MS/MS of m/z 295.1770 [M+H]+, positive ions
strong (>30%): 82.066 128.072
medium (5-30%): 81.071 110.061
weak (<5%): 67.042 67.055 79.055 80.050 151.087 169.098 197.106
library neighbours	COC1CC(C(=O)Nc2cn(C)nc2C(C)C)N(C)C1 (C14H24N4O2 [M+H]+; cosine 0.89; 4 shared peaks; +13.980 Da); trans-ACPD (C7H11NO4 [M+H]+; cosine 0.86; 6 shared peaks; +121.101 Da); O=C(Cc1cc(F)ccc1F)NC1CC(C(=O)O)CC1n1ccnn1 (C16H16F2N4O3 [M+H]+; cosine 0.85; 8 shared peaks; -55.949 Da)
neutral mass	294.1692
formula	C14H22N4O3
smiles	CC(C)CCC(=O)NC1CC(C(=O)O)CC1n1ccnn1
instrument	Bruker timsTOF Pro 2
collision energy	40 eV
ccs	171.6
